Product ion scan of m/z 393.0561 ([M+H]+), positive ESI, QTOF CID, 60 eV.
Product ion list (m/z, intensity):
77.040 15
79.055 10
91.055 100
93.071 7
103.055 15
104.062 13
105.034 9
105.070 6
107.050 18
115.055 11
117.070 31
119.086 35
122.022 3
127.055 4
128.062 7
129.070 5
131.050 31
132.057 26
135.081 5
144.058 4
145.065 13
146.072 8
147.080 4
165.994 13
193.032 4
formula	C15H15F3N2O3S2
smiles	CC1(C)Cc2cccc(S(=O)(=O)NCc3nc(C(F)(F)F)cs3)c2O1
